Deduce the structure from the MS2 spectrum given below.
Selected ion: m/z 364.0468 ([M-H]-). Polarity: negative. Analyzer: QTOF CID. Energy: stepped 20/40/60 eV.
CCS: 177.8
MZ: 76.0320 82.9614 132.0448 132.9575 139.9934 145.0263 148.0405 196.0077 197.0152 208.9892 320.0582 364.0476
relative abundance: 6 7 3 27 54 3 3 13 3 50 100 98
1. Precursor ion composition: C14H13F3NO5S-
2. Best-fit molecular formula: C14H14F3NO5S
3. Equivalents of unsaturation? 7
4. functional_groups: carboxylic acid, amide, benzene ring, piperidine, trifluoromethyl
5. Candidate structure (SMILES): O=C(O)C1CCCN(C(=O)c2ccc(S(=O)(=O)C(F)(F)F)cc2)C1
